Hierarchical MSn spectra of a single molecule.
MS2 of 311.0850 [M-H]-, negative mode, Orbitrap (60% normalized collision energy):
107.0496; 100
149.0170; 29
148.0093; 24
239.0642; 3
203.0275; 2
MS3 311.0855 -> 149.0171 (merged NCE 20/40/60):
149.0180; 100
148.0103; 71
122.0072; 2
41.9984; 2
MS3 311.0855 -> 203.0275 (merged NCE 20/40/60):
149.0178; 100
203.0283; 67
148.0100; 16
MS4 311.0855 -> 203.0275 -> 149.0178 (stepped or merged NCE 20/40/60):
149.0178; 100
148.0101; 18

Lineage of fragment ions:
C17H15N2O2S- -(C10H10O2)-> C7H5N2S-
C17H15N2O2S- -(C7H8O)-> C10H7N2OS- -(C3H2O)-> C7H5N2S-
What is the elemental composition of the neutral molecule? C17H16N2O2S
Inferred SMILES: O=C(Nc1nc2ccccc2s1)C(C)Oc1ccccc1C
